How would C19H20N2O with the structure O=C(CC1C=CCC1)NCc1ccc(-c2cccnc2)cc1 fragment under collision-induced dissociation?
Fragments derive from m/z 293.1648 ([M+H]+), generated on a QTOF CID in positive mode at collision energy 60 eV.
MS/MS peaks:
m/e	Rel. Int. (%)
78.0340	6
91.0549	2
127.0547	2
128.0623	6
129.0701	5
141.0710	3
154.0662	7
155.0739	5
156.0818	25
167.0741	9
168.0818	21
169.0896	46
183.0927	100
196.0760	5
